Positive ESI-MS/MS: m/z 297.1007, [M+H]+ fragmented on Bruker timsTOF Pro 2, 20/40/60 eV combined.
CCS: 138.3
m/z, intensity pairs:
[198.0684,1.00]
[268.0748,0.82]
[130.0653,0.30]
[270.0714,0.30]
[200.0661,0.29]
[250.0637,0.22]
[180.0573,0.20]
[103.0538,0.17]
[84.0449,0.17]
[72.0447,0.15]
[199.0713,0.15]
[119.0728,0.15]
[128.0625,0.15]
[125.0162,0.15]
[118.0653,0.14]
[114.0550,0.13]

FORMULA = C14H17ClN2O3
SMILES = O=C(N1CCOC(c2cccc(Cl)c2)C1)C1(O)CNC1
